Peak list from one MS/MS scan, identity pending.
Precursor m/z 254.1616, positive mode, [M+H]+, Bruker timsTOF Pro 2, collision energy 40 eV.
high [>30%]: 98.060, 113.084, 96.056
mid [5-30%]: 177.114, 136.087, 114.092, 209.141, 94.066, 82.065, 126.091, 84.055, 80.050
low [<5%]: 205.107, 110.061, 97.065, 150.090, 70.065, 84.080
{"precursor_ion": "C11H20N5O2+", "formula": "C11H19N5O2", "smiles": "COCC1(C(N)=O)CCCN1Cc1nc(C)n[nH]1"}
